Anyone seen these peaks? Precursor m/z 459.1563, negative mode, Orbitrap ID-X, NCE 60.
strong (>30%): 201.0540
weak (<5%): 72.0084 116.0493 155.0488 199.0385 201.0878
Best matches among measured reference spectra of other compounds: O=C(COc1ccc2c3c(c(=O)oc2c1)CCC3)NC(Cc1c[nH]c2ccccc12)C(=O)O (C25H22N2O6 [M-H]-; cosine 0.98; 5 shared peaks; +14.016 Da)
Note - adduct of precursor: [M-H]-
Assigned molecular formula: C26H24N2O6
Write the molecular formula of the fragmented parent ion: C26H23N2O6-
Output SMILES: CC(Oc1ccc2c3c(c(=O)oc2c1)CCC3)C(=O)NC(Cc1c[nH]c2ccccc12)C(=O)O
Which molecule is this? EiM07-17155
